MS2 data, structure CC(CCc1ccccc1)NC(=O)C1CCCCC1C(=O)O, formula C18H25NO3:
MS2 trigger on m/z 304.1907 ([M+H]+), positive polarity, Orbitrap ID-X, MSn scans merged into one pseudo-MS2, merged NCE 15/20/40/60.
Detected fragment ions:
strong (>30%): 91.0541 154.0862 286.1803
medium (5-30%): 55.0542 65.0385 81.0697 83.0854 108.0807 126.0912 133.1011 150.1276 304.1908
weak (<5%): 44.0131 79.0541 155.0701
